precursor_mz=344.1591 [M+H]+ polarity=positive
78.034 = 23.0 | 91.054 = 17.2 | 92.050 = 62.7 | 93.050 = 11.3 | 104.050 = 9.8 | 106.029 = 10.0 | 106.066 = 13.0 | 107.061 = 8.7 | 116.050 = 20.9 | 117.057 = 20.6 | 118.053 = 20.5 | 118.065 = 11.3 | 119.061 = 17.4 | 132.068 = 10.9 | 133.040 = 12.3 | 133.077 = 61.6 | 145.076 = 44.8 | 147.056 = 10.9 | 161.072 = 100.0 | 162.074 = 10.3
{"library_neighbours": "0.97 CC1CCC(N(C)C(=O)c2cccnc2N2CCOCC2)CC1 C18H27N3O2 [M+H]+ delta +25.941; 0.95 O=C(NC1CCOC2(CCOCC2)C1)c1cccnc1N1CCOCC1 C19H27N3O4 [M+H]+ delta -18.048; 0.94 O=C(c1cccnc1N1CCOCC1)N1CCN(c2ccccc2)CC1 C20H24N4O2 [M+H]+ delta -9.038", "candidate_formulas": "C14H25F3NO3P (-1.7 ppm), C16H20F3N3O2 (+3.1 ppm), C15H22FN3O5 (-7.4 ppm); 51 CHNOPSFCl formulas within 10 ppm", "formula": "C16H20F3N3O2", "fragments": "145.076 C9H9N2+, 133.077 C8H9N2+, 117.057 C8H7N+, 92.050 C6H6N+, 78.034 C5H4N+", "smiles": "C(F)(F)(F)C1CCCN(C(=O)c2cccnc2N2CCOCC2)C1", "instrument": "Bruker timsTOF Pro 2", "collision_energy": "60 eV", "ccs": "173.6"}
